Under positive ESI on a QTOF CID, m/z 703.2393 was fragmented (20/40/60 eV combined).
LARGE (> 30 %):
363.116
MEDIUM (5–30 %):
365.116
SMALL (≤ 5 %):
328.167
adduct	[2M+Na]+
formula	C16H21FN2O3S
precursor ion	C32H42F2N4NaO6S2+
rdbe	7
